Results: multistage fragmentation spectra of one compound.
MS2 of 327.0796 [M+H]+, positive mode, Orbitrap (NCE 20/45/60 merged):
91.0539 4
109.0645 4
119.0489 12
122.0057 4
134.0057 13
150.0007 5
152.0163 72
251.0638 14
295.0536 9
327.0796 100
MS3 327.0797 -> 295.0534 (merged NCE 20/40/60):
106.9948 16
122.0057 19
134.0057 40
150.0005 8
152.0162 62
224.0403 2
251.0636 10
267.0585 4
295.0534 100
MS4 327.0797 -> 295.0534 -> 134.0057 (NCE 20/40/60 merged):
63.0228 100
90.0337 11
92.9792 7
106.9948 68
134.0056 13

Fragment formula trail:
C17H15N2O3S+ -(CH4O)-> C16H11N2O2S+ -(C9H7NO2)-> C7H4NS+
formula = C17H14N2O3S
smiles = COC(=O)c1sc2ncccc2c1NC(=O)c1cccc(C)c1
name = METHYL 3-(3-METHYLBENZAMIDO)THIENO[2,3-B]PYRIDINE-2-CARBOXYLATE
